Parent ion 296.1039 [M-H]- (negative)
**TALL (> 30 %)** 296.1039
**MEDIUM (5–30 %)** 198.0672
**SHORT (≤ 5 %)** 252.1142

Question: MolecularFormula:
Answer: C16H15N3O3
Question: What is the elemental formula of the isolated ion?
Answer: C16H14N3O3-
Question: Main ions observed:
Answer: 252.1142 C15H14N3O-; 198.0672 C11H8N3O-
Question: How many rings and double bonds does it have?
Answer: 11
Question: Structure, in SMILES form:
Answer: c1(C(=O)NCC2(C(=O)O)CC2)ccc(-c2ccccn2)nc1
Question: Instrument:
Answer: Orbitrap ID-X
Question: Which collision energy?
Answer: NCE 20
